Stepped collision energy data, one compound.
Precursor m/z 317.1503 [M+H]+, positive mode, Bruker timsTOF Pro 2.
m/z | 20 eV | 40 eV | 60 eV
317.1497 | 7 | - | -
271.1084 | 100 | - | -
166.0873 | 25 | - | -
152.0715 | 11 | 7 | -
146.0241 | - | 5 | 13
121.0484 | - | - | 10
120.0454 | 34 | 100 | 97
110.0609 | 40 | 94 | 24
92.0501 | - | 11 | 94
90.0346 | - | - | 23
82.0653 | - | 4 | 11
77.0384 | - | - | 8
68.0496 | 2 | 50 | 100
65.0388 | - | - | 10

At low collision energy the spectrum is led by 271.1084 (C15H15N2O3+); at high energy, 68.0496 (C4H6N+) takes over.
Peak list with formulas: 271.1084 C15H15N2O3+; 166.0873 C9H12NO2+; 152.0715 C8H10NO2+; 146.0241 C8H4NO2+; 120.0454 C7H6NO+; 110.0609 C6H8NO+; 92.0501 C6H6N+; 90.0346 C6H4N+
Best-fit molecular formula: C17H20N2O4
Compound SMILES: CCOC(=O)c1ccccc1NC(=O)CCc1c(C)noc1C
